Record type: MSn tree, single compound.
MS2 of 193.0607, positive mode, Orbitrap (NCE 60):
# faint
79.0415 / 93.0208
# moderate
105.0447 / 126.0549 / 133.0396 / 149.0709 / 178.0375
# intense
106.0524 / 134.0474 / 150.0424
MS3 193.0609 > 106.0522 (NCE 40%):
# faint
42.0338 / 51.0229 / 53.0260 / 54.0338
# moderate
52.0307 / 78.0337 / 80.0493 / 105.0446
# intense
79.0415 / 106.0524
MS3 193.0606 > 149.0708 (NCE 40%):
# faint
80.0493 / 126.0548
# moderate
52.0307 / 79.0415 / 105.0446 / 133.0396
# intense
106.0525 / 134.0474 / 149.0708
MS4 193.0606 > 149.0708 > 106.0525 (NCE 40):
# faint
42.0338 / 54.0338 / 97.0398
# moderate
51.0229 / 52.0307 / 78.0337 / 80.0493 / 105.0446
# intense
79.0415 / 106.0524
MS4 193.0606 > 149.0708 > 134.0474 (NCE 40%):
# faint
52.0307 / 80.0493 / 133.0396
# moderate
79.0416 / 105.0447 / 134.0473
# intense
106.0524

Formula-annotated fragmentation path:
C9H9N2O3+ -(C3H3O3)-> C6H6N2+
C9H9N2O3+ -(CO2)-> C8H9N2O+ -(C2H3O)-> C6H6N2+
C9H9N2O3+ -(CO2)-> C8H9N2O+ -(CH3)-> C7H6N2O+
1. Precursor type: [M+H]+
2. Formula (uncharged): C9H8N2O3
3. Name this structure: 7-METHOXYIMIDAZO[1,2-A]PYRIDINE-3-CARBOXYLIC ACID
4. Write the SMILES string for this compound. OC(=O)c1cnc2cc(OC)ccn12
